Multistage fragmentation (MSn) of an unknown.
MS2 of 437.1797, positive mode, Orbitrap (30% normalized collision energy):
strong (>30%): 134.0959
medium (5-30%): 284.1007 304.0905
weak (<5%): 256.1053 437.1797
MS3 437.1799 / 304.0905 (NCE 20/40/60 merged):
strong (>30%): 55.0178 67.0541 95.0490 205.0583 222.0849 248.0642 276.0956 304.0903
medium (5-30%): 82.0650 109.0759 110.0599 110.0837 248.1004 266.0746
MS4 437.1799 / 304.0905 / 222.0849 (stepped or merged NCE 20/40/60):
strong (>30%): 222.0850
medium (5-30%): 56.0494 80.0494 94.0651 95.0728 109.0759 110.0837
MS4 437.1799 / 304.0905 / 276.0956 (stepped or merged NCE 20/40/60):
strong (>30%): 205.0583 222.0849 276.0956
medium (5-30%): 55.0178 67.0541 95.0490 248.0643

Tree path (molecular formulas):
C21H24F3N4O3+, minus C9H11N gives C12H13F3N3O3+, minus C4H2O2 gives C8H11F3N3O+
C21H24F3N4O3+, minus C9H11N gives C12H13F3N3O3+, minus CO gives C11H13F3N3O2+
What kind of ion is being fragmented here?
[M+H]+
Give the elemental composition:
C21H23F3N4O3
Structure, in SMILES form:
Cc1ccc(N2CC(C(=O)N3CCC(c4nnc(C(F)(F)F)o4)CC3)CC2=O)cc1C
